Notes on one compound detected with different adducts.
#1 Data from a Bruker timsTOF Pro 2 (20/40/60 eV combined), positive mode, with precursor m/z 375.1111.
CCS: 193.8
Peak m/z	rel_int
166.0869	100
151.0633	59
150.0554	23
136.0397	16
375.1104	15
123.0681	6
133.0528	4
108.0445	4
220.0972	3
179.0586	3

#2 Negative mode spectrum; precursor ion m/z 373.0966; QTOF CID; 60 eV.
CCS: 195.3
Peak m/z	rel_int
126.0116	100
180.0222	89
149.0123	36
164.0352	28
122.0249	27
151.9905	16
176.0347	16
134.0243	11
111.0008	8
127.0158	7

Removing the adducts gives 374.1038 from 375.1111 as [M+H]+; 374.1039 from 373.0966 as [M-H]-.
{"formula": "C19H19ClN2O4", "fragments": "from the [M-H]- precursor, 180.0222 C9H7ClNO-, 176.0347 C9H6NO3-, 164.0352 C8H6NO3-, 151.9905 C7H3ClNO-, 126.0116 C6H5ClN-", "smiles": "COc1ccc(N2CC(C(=O)Nc3ccc(Cl)cc3)CC2=O)c(OC)c1", "name": "N-(4-chlorophenyl)-1-(2,4-dimethoxyphenyl)-5-oxopyrrolidine-3-carboxamide"}
